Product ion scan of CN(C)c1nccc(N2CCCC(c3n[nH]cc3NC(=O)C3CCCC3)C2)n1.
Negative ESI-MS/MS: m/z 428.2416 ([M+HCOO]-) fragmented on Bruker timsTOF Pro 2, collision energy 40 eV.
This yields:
106.0648 | 3% (C7H8N-)
136.0873 | 7% (C7H10N3-)
137.0829 | 24% (C6H9N4-)
232.1468 | 50% (C13H18N3O-)
244.1481 | 30%
269.1566 | 4%
286.1802 | 3%
382.2337 | 100% (C20H28N7O-)
